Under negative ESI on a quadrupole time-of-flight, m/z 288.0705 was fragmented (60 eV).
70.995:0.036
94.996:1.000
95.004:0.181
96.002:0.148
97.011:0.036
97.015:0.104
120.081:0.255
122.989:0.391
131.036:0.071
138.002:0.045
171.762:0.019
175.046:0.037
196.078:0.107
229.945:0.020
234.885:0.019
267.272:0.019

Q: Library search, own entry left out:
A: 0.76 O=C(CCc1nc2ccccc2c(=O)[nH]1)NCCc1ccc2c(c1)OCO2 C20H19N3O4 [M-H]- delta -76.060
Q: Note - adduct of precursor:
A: [M-H]-
Q: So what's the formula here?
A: C15H15NO3S
Q: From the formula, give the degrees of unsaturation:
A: 9
Q: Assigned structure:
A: Cc1cc(C)c(C(=O)O)cc1NC(=O)Cc1ccsc1
Q: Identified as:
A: 2,4-dimethyl-5-[2-(thiophen-3-yl)acetamido]benzoic acid
